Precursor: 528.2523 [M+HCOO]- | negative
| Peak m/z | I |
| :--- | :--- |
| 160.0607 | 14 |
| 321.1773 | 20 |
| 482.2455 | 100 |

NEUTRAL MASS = 483.2540
CANDIDATE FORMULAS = C18H37N5O10 (+0.1 ppm), C22H37F4N3O2S (-0.3 ppm), C20H31F6N7 (-0.9 ppm), C14H36F3N9O4S (-4.6 ppm); 72 CHNOPSFCl formulas within 5 ppm
FORMULA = C18H37N5O10
FRAGMENTS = 482.2455 C18H36N5O10-, 321.1773 C12H25N4O6-
NEUTRAL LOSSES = CH2O2 (formic acid from the adduct) to 482.2455
GROUPS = alcohol; primary amine; glycoside
SMILES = NCC1OC(OC2C(N)CC(N)C(OC3OC(CO)C(O)C(N)C3O)C2O)C(N)C(O)C1O
NAME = bekanamycin
REPORTED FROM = Streptomyces kanamyceticus
INSTRUMENT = Orbitrap ID-X
COLLISION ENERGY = NCE 20
